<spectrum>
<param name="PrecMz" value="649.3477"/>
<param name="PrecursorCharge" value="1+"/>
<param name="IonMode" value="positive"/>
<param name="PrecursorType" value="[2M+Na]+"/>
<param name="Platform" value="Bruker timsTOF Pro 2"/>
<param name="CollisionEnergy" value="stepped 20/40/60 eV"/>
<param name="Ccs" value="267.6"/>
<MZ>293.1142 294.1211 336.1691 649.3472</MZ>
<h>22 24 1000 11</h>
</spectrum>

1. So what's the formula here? C18H23N3O2
2. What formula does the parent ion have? C36H46N6NaO4+
3. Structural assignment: CC(C)Oc1ccccc1CNC(=O)c1cc(C2CC2)n(C)n1
4. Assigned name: 5-cyclopropyl-1-methyl-N-{[2-(propan-2-yloxy)phenyl]methyl}-1H-pyrazole-3-carboxamide
